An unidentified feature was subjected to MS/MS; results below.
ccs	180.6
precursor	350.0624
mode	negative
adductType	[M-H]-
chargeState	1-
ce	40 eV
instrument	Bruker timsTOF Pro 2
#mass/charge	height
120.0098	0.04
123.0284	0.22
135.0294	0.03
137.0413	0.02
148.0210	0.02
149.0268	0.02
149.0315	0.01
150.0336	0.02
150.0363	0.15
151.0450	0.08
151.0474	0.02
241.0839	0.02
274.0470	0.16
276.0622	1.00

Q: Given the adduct [M-H]-, what is the neutral mass? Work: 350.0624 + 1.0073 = 351.0697 Da.
109 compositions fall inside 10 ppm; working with C17H18ClNO3S (+0.2 ppm; RDBE 9).
Formulas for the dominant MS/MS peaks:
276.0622 C15H15ClNS-, loss of C2H2O3
274.0470 C15H13ClNS-, loss of C2H4O3
135.0294 C8H7S-, loss of C9H10ClNO3
123.0284 C7H7S-, loss of C10H10ClNO3
Cleavage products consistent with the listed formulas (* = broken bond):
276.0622 *c1cccc(CN2CC(*)C(c3ccsc3)C2)c1Cl
274.0470 *c1cccc(CN2CC(*)C(c3ccsc3)C2)c1Cl
Final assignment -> 2-chloro-3-{[(3S,4R)-3-(hydroxymethyl)-4-(thiophen-3-yl)pyrrolidin-1-yl]methyl}benzoic acid, C17H18ClNO3S, O=C(O)c1cccc(CN2CC(CO)C(c3ccsc3)C2)c1Cl
Closely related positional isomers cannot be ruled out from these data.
